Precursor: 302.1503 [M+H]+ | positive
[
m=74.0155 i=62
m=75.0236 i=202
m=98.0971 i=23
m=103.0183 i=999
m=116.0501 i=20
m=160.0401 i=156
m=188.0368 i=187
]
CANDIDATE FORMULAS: C16H19N3O3 (+1.3 ppm), C13H20FN3O4 (-2.5 ppm), C15H24ClNO3 (-4.8 ppm); 31 CHNOPSFCl formulas within 10 ppm
FORMULA: C16H19N3O3
FRAGMENTS: 160.0401 C9H6NO2+; 103.0183 C7H3O+; 75.0236 C6H3+; 74.0155 C6H2+
RDBE: 9
SMILES: CN1C(=O)c2ccc(C(=O)NCC3CCCNC3)cc2C1=O
INSTRUMENT: Bruker timsTOF Pro 2
COLLISION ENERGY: 60 eV
CCS: 179.6
